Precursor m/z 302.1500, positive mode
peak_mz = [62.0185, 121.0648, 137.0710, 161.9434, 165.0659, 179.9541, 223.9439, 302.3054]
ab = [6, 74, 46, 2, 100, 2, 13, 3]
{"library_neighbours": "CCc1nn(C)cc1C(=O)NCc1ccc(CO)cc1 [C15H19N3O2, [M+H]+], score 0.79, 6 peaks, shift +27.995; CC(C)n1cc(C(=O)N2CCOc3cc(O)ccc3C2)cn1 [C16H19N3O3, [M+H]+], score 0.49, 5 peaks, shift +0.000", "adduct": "[M+H]+", "formula": "C16H19N3O3", "fragments": "165.0659 C8H9N2O2+; 137.0710 C7H9N2O+; 121.0648 C8H9O+", "groups": "amide; methoxy; benzene ring", "smiles": "COc1ccc(CNC(=O)C(C)n2nc(C)ccc2=O)cc1", "instrument": "Orbitrap ID-X", "collision_energy": "20% (normalized)"}
